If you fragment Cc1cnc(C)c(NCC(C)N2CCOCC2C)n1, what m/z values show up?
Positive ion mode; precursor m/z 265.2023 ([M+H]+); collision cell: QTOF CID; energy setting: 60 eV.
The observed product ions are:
66.0336  62; 80.0494  1000; 95.0603  390; 96.0682  413; 107.0606  699; 108.0561  71; 122.0721  66; 123.0793  421; 134.0717  53; 136.0879  32; 148.0881  110; 164.1186  121
